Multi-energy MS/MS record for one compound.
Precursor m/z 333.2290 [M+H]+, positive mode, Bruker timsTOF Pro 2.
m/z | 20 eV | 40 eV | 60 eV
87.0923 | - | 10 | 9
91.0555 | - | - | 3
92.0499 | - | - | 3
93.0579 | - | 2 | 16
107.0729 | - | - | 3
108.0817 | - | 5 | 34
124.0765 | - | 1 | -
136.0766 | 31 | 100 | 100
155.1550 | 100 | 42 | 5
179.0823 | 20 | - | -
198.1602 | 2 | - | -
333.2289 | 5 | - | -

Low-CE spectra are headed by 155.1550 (C9H19N2+); high-CE spectra are headed by 136.0766 (C8H10NO+).
What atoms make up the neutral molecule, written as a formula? C18H28N4O2. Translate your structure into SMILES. Cc1cc(C)c(CNC(=O)N2CCN(C3CCCC3)CC2)c(=O)[nH]1.
